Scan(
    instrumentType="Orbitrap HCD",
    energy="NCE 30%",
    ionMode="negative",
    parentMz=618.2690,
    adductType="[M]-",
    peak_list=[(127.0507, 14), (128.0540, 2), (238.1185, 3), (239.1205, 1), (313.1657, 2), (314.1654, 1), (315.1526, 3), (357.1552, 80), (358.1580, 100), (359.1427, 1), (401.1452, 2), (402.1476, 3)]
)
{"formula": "C33H38N4O8", "precursor_ion": "C33H38N4O8-", "smiles": "O(Cc1ccccc1)C(=O)NC(CCC(=O)NCCCCC(NC(=O)OCc1ccccc1)C(=O)Nc1ccccc1)C(=O)O"}
